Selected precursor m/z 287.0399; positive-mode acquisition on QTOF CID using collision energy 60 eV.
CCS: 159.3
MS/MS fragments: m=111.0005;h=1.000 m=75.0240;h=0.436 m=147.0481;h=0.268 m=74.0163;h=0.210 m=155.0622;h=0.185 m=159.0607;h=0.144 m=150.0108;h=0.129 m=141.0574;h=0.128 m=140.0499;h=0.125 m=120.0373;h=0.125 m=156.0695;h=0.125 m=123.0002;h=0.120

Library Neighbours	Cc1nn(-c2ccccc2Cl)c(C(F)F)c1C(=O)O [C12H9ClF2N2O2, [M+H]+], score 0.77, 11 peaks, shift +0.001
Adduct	[M+H]+
Formula	C12H9ClF2N2O2
Smiles	Cc1nn(-c2cccc(Cl)c2)c(C(F)F)c1C(=O)O
